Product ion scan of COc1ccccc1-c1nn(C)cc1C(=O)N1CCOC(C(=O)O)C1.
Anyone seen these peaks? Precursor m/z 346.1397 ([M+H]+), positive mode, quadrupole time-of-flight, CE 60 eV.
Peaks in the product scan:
215.0826;3 C12H11N2O2+,
200.0586;100 C11H8N2O2+,
199.0509;8 C11H7N2O2+,
174.0791;2 C10H10N2O+,
172.0635;19 C10H8N2O+,
171.0559;7 C10H7N2O+,
159.0921;2 C10H11N2+,
146.0604;5,
144.0661;7 C6H10NO3+,
143.0612;5 C9H7N2+,
142.0528;2 C9H6N2+,
130.0659;3,
129.0456;2,
128.0502;2,
118.0659;5,
117.0578;4,
116.0503;2,
115.0549;4,
101.0395;3,
91.0552;3 C7H7+
